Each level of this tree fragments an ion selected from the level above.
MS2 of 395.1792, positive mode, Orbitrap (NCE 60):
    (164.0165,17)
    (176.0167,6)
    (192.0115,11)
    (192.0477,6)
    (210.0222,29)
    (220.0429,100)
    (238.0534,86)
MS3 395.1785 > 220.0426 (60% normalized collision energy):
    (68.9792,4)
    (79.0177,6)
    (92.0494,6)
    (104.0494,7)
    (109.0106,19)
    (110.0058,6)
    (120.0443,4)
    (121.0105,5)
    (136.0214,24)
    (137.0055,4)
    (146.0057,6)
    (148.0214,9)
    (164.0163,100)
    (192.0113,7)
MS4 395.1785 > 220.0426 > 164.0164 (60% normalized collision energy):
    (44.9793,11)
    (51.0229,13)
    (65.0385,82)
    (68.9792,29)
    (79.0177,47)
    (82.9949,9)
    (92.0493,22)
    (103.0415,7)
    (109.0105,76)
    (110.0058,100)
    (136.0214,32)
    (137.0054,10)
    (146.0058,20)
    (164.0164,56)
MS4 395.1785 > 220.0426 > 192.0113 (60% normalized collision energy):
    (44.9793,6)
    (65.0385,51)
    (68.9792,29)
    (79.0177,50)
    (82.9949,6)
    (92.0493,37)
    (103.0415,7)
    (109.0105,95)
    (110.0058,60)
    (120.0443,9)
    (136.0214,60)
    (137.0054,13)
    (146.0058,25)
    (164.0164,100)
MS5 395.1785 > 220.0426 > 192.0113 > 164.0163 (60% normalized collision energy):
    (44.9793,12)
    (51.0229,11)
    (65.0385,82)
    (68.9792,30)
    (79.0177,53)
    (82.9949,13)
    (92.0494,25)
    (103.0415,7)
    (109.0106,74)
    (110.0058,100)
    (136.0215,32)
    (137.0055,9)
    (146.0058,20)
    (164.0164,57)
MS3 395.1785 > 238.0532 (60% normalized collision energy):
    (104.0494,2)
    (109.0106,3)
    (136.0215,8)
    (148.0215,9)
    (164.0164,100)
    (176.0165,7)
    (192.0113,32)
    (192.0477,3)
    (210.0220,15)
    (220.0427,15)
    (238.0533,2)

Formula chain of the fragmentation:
C23H27N2O2S+ -(C12H17N)-> C11H10NO2S+ -(C3H4O)-> C8H6NOS+
C23H27N2O2S+ -(C12H17N)-> C11H10NO2S+ -(C2H4)-> C9H6NO2S+ -(CO)-> C8H6NOS+
{"adduct": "[M+H]+", "formula": "C23H26N2O2S", "smiles": "CCn1ccc2sc(C)c(C(=O)N3CCC(Cc4ccccc4)CC3)c2c1=O", "name": "3-(4-BENZYLPIPERIDINE-1-CARBONYL)-5-ETHYL-2-METHYL-4H,5H-THIENO[3,2-C]PYRIDIN-4-ONE"}
